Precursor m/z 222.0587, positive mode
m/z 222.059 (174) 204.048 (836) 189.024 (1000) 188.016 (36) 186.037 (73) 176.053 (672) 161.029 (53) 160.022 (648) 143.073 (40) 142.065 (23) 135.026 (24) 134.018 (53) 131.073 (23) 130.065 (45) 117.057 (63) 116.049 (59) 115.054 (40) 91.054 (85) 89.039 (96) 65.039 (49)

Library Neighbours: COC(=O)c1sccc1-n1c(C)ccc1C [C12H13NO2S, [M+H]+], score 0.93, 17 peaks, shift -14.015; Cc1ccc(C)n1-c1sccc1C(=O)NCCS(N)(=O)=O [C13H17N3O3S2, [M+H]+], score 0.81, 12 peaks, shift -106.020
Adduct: [M+H]+
Neutral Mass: 221.0510
Formula: C11H11NO2S
Fragments: 204.048 C11H10NOS+; 189.024 C10H7NOS+; 176.053 C10H10NS+
Smiles: Cc1ccc(C)n1-c1ccsc1C(=O)O
Instrument: Orbitrap ID-X, MSn scans merged into one pseudo-MS2
Collision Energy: NCE 20/30/40/60 merged
